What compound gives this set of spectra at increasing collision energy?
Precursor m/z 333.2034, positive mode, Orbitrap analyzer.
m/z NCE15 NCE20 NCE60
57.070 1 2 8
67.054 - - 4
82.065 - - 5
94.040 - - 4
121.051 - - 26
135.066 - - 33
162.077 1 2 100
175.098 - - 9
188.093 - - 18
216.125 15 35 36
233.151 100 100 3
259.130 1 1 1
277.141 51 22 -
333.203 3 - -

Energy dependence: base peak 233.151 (C11H17N6+) at low CE -> 162.077 (C7H8N5+) at high CE.
ADDUCT	[M+H]+
FRAGMENTS	277.141 C12H17N6O2+; 233.151 C11H17N6+; 216.125 C11H14N5+; 188.093 C9H10N5+; 162.077 C7H8N5+; 135.066 C6H7N4+; 121.051 C5H5N4+
FORMULA	C16H24N6O2
SMILES	C(C)(C)(C)OC(=O)NC1CCN(c2nccn3c(C)nnc23)CC1
